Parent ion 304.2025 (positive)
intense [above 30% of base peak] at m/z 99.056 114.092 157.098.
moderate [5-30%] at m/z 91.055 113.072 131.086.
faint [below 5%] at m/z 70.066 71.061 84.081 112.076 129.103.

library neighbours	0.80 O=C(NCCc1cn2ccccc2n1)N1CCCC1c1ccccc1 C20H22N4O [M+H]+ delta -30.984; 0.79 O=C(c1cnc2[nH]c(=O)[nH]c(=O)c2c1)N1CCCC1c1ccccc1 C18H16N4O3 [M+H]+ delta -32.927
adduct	[M+H]+
neutral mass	303.1947
candidate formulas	C17H25N3O2 (+1.8 ppm), C16H30ClNO2 (-4.2 ppm), C10H22FN9O (+6.9 ppm); 10 CHNOPSFCl formulas within 10 ppm
formula	C17H25N3O2
precursor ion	C17H26N3O2+
fragments	157.098 C7H13N2O2+; 114.092 C6H12NO+; 99.056 C4H7N2O+
diagnostic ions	91.055 = benzyl/tropylium
groups	tertiary amine; urea; benzene ring; morpholine
smiles	CC1CN(C(=O)NCCN2CCOCC2)C1c1ccccc1
instrument	Bruker timsTOF Pro 2
collision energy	40 eV
ccs	175.2
